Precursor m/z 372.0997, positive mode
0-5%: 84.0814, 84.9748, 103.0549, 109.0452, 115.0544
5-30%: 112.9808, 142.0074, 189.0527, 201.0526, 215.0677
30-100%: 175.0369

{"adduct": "[M+H]+", "neutral_mass": "371.0915", "formula": "C16H16F3N3O2S", "rdbe": "9", "groups": "amide; benzene ring; pyrrolidine; trifluoromethyl", "smiles": "CC1(Cc2ccc(OC(F)(F)F)cc2)CCCN1C(=O)c1csnn1", "name": "4-(2-methyl-2-{[4-(trifluoromethoxy)phenyl]methyl}pyrrolidine-1-carbonyl)-1,2,3-thiadiazole", "instrument": "Bruker timsTOF Pro 2", "collision_energy": "40 eV", "ccs": "176.4"}
